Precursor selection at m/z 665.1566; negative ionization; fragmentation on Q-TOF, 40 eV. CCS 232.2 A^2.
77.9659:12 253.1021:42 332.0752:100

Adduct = [2M-H]-
Neutral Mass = 333.0817
Formula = C12H19N3O4S2
Precursor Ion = C24H37N6O8S4-
Fragments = 77.9659 NO2S-
Groups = sulfonamide, benzene ring, piperidine
Smiles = O=S(=O)(Cc1ccccc1)NC1CCN(S(N)(=O)=O)CC1
